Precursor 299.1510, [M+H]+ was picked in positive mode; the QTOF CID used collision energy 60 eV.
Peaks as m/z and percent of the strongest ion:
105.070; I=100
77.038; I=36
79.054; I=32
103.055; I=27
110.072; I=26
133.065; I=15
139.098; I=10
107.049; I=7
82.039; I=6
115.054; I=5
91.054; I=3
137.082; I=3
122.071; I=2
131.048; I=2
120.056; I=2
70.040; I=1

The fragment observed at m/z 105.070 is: C8H9+. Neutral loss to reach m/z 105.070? C8H10N4O2. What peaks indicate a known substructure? 91.054 = benzyl/tropylium; 77.038 = phenyl. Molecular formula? C16H18N4O2. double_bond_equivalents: 10. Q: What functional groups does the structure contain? amide; benzene ring; pyrrolidine. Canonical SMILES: O=C(C1CCc2ccccc2O1)N1CCC(c2nnc[nH]2)C1.
